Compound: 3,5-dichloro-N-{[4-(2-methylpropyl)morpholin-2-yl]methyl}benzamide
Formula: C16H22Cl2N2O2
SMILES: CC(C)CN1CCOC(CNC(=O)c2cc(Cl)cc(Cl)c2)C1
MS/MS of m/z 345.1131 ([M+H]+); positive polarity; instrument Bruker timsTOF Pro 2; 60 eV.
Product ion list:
80.0506 (6, C5H6N+), 82.0652 (16, C5H8N+), 85.0758 (23, C4H9N2+), 88.0752 (9, C4H10NO+), 98.0596 (6, C5H8NO+), 100.0774 (13, C5H10NO+), 108.9844 (12, C6H2Cl+), 109.0786 (6), 144.9611 (100, C6H3Cl2+), 146.0811 (5), 172.9559 (60, C7H3Cl2O+), 172.9673 (24), 187.0215 (6)
Ion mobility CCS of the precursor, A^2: 180.0
